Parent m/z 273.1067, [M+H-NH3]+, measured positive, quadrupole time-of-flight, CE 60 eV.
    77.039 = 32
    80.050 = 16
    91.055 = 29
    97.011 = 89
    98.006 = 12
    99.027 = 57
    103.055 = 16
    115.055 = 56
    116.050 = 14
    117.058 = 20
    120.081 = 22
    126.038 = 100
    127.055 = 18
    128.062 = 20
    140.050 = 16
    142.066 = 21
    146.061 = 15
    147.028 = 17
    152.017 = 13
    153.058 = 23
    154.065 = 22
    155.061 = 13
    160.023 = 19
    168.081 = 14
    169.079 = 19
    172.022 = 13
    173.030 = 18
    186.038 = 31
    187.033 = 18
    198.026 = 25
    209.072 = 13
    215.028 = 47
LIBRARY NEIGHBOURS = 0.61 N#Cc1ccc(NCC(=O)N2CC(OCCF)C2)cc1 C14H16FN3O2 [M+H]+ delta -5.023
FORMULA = C15H19N3OS
PRECURSOR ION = C15H17N2OS+
FRAGMENTS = 215.028 C11H7N2OS+; 126.038 C6H8NS+; 97.011 C5H5S+; 91.055 C7H7+; 77.039 C6H5+
DIAGNOSTIC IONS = 91.055 = benzyl/tropylium, 77.039 = phenyl
SMILES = Cc1cc(CN)cc(NC(=O)c2ncsc2C(C)C)c1
